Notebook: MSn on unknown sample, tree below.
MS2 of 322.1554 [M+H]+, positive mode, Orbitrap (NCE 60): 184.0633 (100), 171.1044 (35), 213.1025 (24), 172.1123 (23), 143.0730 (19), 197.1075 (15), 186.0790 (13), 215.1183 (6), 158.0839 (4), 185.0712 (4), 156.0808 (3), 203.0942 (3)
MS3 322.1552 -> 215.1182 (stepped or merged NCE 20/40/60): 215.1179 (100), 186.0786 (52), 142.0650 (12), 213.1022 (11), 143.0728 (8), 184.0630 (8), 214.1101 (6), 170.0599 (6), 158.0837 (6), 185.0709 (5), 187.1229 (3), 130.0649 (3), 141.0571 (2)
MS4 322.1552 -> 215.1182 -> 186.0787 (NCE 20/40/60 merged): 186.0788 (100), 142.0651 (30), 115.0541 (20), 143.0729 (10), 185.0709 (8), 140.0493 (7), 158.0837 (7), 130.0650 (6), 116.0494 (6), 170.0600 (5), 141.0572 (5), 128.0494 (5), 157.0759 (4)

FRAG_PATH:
C19H20N3O2+ -(C6H5NO)-> C13H15N2O+ -(C2H5)-> C11H10N2O+
1. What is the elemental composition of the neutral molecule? C19H19N3O2
2. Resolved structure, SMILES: CCCc1cc(C(=O)NN=Cc2ccc(C)o2)c2ccccc2n1
